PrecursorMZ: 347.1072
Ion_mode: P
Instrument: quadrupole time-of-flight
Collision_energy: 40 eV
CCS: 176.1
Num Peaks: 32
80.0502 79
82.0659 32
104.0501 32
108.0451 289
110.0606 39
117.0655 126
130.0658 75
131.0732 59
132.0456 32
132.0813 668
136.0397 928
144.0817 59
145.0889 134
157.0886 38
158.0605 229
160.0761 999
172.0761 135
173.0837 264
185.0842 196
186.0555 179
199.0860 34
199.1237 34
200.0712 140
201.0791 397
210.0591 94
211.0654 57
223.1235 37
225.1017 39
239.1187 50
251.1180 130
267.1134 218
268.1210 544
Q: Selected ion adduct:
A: [M+H]+
Q: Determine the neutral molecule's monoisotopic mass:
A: 346.0987
Q: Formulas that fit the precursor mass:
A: C17H18N2O4S (+3.5 ppm), C17H18F4OS (-4.4 ppm), C17H21ClF2OS (+8.5 ppm), C14H20ClFN4OS (-9.0 ppm); 93 CHNOPSFCl formulas within 10 ppm
Q: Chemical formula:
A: C17H18N2O4S
Q: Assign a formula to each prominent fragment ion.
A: 160.0761 C10H10NO+, 136.0397 C7H6NO2+, 132.0813 C9H10N+
Q: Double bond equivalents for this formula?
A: 10
Q: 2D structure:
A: n1oc(C(=O)N2CCCc3cccc(S(C)(=O)=O)c32)cc1C1CC1
